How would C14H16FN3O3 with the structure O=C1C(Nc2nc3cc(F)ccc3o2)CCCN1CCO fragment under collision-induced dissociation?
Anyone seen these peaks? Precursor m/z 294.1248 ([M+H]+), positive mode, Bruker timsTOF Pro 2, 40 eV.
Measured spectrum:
mz,intensity,formula
70.065,7,C4H8N+
94.053,2,C5H6N2+
96.081,5,C6H10N+
106.065,3,C7H8N+
111.025,3,
112.076,15,C6H10NO+
114.092,100,C6H12NO+
124.076,34,C7H10NO+
125.084,37,C7H11NO+
129.102,2,C6H13N2O+
138.036,8,C7H5FNO+
153.046,9,C7H6FN2O+
178.066,4,C10H9FNO+
188.052,5,C11H7FNO+
205.078,56,C11H10FN2O+
276.114,7,C14H15FN3O2+
